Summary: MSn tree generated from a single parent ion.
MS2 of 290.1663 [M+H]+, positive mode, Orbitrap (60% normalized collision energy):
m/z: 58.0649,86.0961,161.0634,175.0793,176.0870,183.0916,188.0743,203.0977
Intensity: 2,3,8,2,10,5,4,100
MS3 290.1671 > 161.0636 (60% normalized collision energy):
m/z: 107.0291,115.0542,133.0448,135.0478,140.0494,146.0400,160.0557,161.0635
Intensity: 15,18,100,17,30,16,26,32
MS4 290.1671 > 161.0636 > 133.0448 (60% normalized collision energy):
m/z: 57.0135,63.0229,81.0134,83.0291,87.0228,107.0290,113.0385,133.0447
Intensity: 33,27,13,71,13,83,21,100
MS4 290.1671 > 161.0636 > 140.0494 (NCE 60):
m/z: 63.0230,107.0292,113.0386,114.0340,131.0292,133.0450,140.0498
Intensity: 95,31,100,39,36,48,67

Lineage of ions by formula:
C16H21FN3O+ -(C6H13N2O)-> C10H8FN+ -(CH2N)-> C9H6F+
C16H21FN3O+ -(C6H13N2O)-> C10H8FN+ -(FH2)-> C10H6N+
Formula	C16H20FN3O
Smiles	CCN(C)C(=O)C(C)Nc1cc(C)nc2ccc(F)cc12
